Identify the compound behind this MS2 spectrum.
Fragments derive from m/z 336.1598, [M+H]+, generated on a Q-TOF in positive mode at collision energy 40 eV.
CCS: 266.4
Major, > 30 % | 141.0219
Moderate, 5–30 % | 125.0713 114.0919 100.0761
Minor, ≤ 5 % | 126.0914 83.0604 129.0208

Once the [M+H]+ adduct is accounted for, M = 336.1598 - 1.0073 = 335.1525 Da.
Taking C16H22ClN5O from the 44 candidates at 10 ppm (+3.7 ppm error, RDBE 8).
Explaining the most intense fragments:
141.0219 C6H6ClN2+, loss of C10H17N3O
126.0914 C7H12NO+, loss of C9H11ClN4
125.0713 C6H9N2O+, loss of C10H14ClN3
114.0919 C6H12NO+, loss of C10H11ClN4
100.0761 C5H10NO+, loss of C11H13ClN4; methylene-morpholinium
Result: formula C16H22ClN5O, SMILES C1CN(CC)C(c2ccnn2C)C(CNc2ccncc2Cl)O1
